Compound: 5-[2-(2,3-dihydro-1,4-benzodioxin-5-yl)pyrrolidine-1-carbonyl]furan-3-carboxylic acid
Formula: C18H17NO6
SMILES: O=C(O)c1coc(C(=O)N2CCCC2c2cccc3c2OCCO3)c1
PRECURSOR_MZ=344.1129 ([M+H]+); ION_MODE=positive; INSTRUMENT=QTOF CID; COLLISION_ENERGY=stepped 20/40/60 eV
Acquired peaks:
m/e,Int.,ion
110.0606,7.0,C6H8NO+
112.0771,12.2,
123.0070,7.6,C6H3O3+
131.0493,6.2,C9H7O+
139.0034,24.2,C6H3O4+
149.0609,13.8,C9H9O2+
150.0178,10.2,C7H4NO3+
163.0591,7.6,
174.0690,14.2,C11H10O2+
189.0917,100.0,C12H13O2+
208.0614,41.2,C10H10NO4+
257.0464,29.7,C14H9O5+
262.1223,9.2,
326.1030,10.5,C18H16NO5+
344.1150,45.0,C18H18NO6+
CCS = 171.0
